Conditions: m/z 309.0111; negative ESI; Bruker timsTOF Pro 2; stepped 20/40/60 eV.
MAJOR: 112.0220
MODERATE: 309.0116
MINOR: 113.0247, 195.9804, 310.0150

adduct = [M-H]-
formula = C13H11ClN2O3S
smiles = c1c(Cl)cc(NC(=O)Cc2csc(C)n2)cc1C(=O)O
name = 3-chloro-5-[2-(2-methyl-1,3-thiazol-4-yl)acetamido]benzoic acid
